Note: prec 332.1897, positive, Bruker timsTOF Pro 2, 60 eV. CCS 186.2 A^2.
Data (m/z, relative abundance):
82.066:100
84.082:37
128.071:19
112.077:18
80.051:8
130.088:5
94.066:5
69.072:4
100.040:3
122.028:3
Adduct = [M+H]+
Precursor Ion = C16H30NO4S+
Fragments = 130.088 C6H12NO2+; 128.071 C6H10NO2+; 112.077 C6H10NO+; 94.066 C6H8N+; 84.082 C5H10N+; 82.066 C5H8N+; 80.051 C5H6N+; 69.072 C5H9+
Diagnostic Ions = 84.082 = tetrahydropyridinium (piperidine type)
Formula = C16H29NO4S
Rdbe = 3
Groups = ester; sulfonamide; piperidine
Smiles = CCC1CCCCC1OC(=O)C1CCN(S(=O)(=O)CC)CC1
Name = 2-ethylcyclohexyl 1-(ethanesulfonyl)piperidine-4-carboxylate
